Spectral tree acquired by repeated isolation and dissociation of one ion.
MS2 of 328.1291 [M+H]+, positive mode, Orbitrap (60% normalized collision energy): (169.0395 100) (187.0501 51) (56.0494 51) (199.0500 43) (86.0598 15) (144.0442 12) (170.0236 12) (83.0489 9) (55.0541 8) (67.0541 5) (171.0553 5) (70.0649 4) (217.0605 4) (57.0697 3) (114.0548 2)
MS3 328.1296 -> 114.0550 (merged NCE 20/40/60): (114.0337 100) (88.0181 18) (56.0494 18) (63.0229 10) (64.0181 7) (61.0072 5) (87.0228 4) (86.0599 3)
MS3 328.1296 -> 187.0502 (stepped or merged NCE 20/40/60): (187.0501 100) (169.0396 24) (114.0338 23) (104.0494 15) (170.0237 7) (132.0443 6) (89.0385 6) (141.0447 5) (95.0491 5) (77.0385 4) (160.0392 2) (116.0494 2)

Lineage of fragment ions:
C17H18N3O4+ -(C12H10N2O2)-> C5H8NO2+
C17H18N3O4+ -(C7H11NO2)-> C10H7N2O2+
1. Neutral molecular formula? C17H17N3O4
2. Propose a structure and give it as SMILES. O=C(Cn1cnc2c(oc3ccccc32)c1=O)NC1CCOCC1
